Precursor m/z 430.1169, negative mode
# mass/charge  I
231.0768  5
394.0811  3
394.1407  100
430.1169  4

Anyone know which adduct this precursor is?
[M+Cl]-
Formula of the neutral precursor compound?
C21H21N3O5
What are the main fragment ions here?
394.1407 C21H20N3O5-; 231.0768 C12H11N2O3-
Best-matching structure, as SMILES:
O=C(Nc1cnc2c(c1)COCC2)C1CC(=O)N(c2ccc3c(c2)OCCO3)C1
Compound:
1-(2,3-dihydro-1,4-benzodioxin-6-yl)-5-oxo-N-{5H,7H,8H-pyrano[4,3-b]pyridin-3-yl}pyrrolidine-3-carboxamide
MS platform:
Orbitrap ID-X
CE:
15% (normalized)
